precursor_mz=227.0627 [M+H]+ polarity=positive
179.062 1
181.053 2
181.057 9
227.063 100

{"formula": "C10H8F2N2O2", "fragments": "181.057 C9H7F2N2+", "smiles": "Cn1c(C(F)(F)C(=O)O)nc2ccccc21", "instrument": "Orbitrap ID-X", "collision_energy": "NCE 20"}
